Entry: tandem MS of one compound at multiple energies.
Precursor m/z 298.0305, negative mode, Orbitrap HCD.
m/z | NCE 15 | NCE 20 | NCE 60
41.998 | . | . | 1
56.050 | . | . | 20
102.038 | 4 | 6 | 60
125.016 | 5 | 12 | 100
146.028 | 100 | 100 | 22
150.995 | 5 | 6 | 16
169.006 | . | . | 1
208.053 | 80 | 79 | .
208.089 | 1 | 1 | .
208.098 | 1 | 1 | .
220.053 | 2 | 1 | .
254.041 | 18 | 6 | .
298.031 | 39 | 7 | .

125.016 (C7H6Cl-) becomes the base peak at high energy, while 146.028 (C5H8NO2S-) holds that role at low energy.
ADDUCT: [M-H]-
FORMULA: C13H14ClNO3S
SMILES: O=C(Cc1ccc(Cl)cc1)NC1(C(=O)O)CCSC1
